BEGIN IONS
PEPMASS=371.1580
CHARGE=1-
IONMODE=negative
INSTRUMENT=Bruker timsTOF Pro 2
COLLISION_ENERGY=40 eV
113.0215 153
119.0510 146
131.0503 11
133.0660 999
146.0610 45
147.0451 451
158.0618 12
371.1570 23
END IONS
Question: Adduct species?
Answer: [M-H]-
Question: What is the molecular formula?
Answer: C21H22F2N2O2
Question: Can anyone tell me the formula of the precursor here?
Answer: C21H21F2N2O2-
Question: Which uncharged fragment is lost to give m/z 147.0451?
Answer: C12H14F2N2
Question: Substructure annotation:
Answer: amide; tertiary amine; benzene ring; pyrrolidine; aryl fluoride
Question: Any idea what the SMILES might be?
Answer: C1c2ccccc2OCC1C(=O)NC1CCN(C)C1c1ccc(F)c(F)c1
